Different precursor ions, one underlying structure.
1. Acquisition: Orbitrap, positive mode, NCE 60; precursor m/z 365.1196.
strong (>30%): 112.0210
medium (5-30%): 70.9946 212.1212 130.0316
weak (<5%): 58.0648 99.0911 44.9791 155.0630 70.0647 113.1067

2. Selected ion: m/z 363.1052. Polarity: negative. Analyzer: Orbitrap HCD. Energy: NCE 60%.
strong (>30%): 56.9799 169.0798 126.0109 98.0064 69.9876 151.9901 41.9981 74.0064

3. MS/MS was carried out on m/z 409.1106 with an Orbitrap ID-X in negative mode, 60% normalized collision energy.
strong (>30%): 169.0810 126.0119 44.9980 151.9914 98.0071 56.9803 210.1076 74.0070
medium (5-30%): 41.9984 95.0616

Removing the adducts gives 364.1123 from 365.1196 as [M+H]+; 364.1125 from 363.1052 as [M-H]-; 364.1124 from 409.1106 as [M+HCOO]-.
1. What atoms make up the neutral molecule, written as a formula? C17H21ClN4OS
2. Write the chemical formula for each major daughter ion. from the [M+H]+ precursor, 212.1212 C10H18N3S+, 112.0210 C5H6NS+, 99.0911 C5H11N2+, 58.0648 C3H8N+
3. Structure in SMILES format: Cc1nc(CN2CCCN(C(=O)Nc3cccc(Cl)c3)CC2)cs1
